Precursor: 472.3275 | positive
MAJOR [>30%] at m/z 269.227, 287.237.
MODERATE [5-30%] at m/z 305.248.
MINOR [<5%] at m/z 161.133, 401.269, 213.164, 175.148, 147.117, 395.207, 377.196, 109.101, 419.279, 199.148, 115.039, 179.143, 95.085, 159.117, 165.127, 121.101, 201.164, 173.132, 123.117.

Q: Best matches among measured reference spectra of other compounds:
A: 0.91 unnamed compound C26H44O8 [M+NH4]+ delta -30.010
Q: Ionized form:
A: [M+NH4]+
Q: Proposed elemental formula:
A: C25H42O7
Q: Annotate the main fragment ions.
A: 305.248 C20H33O2+, 287.237 C20H31O+, 269.227 C20H29+
Q: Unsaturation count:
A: 5
Q: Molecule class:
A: Lipids and lipid-like molecules > Prenol lipids > Diterpenoids
Q: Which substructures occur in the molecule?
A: alcohol, glycoside
Q: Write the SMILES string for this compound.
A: C=C1C(OC2OCC(O)C(O)C2O)CC2C(C)(C)C(O)CCC2(C)C1CCC(C)=CCO
Q: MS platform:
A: Orbitrap ID-X
Q: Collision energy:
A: NCE 20%
